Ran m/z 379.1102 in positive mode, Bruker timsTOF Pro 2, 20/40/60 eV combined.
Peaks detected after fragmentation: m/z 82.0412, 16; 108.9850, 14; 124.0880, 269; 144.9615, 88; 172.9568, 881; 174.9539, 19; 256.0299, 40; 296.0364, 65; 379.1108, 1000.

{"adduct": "[M+H]+", "formula": "C18H20Cl2N4O", "smiles": "O=C(c1ccc(Cl)cc1Cl)N1CCCCC1c1nnc2n1CCCC2"}
